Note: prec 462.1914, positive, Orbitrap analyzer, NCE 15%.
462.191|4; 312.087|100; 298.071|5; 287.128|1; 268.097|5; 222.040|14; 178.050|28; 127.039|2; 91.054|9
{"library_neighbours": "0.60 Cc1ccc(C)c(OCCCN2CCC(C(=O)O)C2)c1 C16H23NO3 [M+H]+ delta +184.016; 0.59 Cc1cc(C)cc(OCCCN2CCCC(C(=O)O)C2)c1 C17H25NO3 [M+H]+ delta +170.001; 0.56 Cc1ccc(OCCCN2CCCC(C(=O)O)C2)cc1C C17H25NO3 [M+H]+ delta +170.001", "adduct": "[M+H]+", "candidate_formulas": "C27H27NO6 (+0.6 ppm), C25H27ClF3N3 (-0.9 ppm), C21H29F2NO8 (-4.3 ppm), C19H32ClN5O4S (-4.8 ppm); 99 CHNOPSFCl formulas within 5 ppm", "formula": "C27H27NO6", "precursor_ion": "C27H28NO6+", "groups": "ester, benzene ring", "smiles": "o1c(C)cc2c(c1=O)C(c1ccccc1OCCCC)C(C(=O)OCc1ccccc1)=C(N)O2"}
